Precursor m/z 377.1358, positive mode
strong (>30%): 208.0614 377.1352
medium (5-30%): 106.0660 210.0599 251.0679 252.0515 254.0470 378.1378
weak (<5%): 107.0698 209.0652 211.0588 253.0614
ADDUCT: [M+Na]+
NEUTRAL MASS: 354.1459
FORMULA: C16H23ClN4O3
FRAGMENTS: 252.0515 C9H12ClN3NaO2+, 208.0614 C8H12ClN3Na+, 106.0660 C7H8N+
GROUPS: carboxylic acid; amide; pyrimidine; aryl chloride
SMILES: N(CC)(CC)c1ncc(Cl)c(C(=O)NC2(C(=O)O)CCCCC2)n1
INSTRUMENT: Bruker timsTOF Pro 2
COLLISION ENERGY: stepped 20/40/60 eV
CCS: 190.0
